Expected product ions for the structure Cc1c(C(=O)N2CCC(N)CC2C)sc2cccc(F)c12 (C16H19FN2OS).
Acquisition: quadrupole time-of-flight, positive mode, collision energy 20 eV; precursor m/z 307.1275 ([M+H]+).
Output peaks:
strong (>30%): 193.013 [C10H6FOS+]
medium (5-30%): 290.101 [C16H17FNOS+] 307.128 [C16H20FN2OS+]
weak (<5%): 98.097 [C6H12N+]
